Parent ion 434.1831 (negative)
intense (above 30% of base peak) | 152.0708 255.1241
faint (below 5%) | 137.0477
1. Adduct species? [M-H]-
2. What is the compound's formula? C23H25N5O4
3. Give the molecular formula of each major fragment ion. 255.1241 C14H15N4O-
4. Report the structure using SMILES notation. COc1cc(NC(=O)Nc2cccc(-c3ccc(N4CCOCC4)nn3)c2)cc(OC)c1
5. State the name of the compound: 3-(3,5-DIMETHOXYPHENYL)-1-{3-[6-(MORPHOLIN-4-YL)PYRIDAZIN-3-YL]PHENYL}UREA
6. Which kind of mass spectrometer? Orbitrap ID-X
7. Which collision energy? NCE 30%
